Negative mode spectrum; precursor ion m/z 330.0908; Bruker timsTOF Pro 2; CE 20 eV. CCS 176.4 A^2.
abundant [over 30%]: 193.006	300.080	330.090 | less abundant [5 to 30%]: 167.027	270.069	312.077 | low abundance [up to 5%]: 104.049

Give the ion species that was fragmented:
[M-H]-
Give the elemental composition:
C18H18ClNO3
Assigned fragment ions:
312.077 C18H15ClNO2-; 300.080 C17H15ClNO2-; 270.069 C16H13ClNO-; 193.006 C10H6ClO2-; 167.027 C9H8ClO-
Write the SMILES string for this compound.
c1(C(CO)NC(=O)Cc2cc(Cl)cc3c2OCC3)ccccc1
